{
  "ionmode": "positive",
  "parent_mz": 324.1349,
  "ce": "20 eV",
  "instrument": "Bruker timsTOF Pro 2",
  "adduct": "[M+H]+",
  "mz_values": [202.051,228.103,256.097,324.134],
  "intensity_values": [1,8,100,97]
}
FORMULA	C18H17N3O3
PRECURSOR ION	C18H18N3O3+
SMILES	c1cccc2c(=O)cc(C(=O)N3CCCC(n4cccn4)C3)oc12
